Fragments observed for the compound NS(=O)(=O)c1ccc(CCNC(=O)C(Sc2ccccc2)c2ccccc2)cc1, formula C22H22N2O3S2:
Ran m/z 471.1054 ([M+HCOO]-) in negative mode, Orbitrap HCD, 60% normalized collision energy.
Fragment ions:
# dominant [over 30%]
118.0653 182.0266 199.0570 225.0323
# intermediate [5 to 30%]
41.9979 122.0185 197.0374
# minor [up to 5%]
78.9727 79.9804 123.0264 133.0760 169.0190 258.0576
